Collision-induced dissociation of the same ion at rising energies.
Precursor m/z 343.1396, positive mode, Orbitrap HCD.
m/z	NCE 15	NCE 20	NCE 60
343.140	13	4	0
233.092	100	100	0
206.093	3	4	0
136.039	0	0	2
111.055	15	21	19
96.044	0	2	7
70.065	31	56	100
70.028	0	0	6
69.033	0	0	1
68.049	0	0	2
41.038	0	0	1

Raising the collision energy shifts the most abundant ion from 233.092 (C12H13N2O3+) to 70.065 (C4H8N+).
Adduct	[M+H]+
Fragments	233.092 C12H13N2O3+, 111.055 C5H7N2O+, 70.065 C4H8N+
Formula	C17H18N4O4
Smiles	Cc1nccc(OC2CCN(C(=O)Nc3ccc4c(c3)OCO4)C2)n1
